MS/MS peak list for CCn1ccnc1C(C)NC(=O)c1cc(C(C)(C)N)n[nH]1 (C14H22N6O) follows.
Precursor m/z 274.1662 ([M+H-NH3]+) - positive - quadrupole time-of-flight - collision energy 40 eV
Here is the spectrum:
95.061, 76 | 108.069, 6 | 123.092, 100 | 135.056, 8
